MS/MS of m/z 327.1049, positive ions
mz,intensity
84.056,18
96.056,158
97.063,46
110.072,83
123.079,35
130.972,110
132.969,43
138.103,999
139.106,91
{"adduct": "[M+H]+", "neutral_mass": "326.0968", "candidate_formulas": "C19H18O3S (-0.1 ppm), C7H18F4N6S2 (+1.8 ppm), C14H19ClN4OS (+2.5 ppm), C13H24Cl2N2OS (-3.1 ppm), C9H19ClF4N4S (+6.5 ppm); 70 CHNOPSFCl formulas within 10 ppm", "formula": "C14H19ClN4OS", "precursor_ion": "C14H20ClN4OS+", "name": "3-(5-chlorothiophen-2-yl)-N-[2-methyl-1-(5-methyl-4H-1,2,4-triazol-3-yl)propyl]propanamide", "smiles": "Cc1nnc(C(NC(=O)CCc2ccc(Cl)s2)C(C)C)[nH]1", "instrument": "Bruker timsTOF Pro 2", "collision_energy": "40 eV", "ccs": "169.8"}
